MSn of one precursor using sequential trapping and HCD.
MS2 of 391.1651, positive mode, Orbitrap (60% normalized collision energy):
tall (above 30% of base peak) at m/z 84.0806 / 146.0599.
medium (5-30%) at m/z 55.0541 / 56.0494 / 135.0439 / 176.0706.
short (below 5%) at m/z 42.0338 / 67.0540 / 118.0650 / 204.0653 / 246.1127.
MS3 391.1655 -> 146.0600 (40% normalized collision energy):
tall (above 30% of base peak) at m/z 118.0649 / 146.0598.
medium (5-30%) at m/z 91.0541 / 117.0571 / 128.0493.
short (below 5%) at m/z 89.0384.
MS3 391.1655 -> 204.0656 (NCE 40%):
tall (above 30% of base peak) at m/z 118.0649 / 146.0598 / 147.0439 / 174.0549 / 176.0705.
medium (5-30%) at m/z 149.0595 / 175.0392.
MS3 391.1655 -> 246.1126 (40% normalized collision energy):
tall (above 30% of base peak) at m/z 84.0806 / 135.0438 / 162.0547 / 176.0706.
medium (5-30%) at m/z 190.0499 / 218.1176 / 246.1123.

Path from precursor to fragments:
C23H23N2O4+ -(C14H15NO3)-> C9H8NO+
C23H23N2O4+ -(C12H13NO)-> C11H10NO3+
C23H23N2O4+ -(C9H7NO)-> C14H16NO3+
{"adduct": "[M+H]+", "formula": "C23H22N2O4", "smiles": "O=C(Cc1ccc2c(c1)OCO2)N1CCC(Oc2cccc3cccnc23)CC1"}
